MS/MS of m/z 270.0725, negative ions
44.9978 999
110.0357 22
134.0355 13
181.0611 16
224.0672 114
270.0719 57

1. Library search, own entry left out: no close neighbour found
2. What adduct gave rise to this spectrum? [M+HCOO]-
3. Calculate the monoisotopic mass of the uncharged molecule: 225.0750
4. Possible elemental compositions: C9H11N3O4 (-2.9 ppm), C10H12FN3S (+3.1 ppm), C9H14ClF2NO (+4.9 ppm); 4 CHNOPSFCl formulas within 5 ppm
5. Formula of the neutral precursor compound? C9H11N3O4
6. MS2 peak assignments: 224.0672 C9H10N3O4-
7. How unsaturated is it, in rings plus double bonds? 6
8. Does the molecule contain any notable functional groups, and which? alcohol, pyrimidine
9. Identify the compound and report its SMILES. N=c1ccn2c(n1)OC1C(O)C(CO)OC12
10. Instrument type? Orbitrap ID-X
11. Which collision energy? NCE 15/20/60 merged
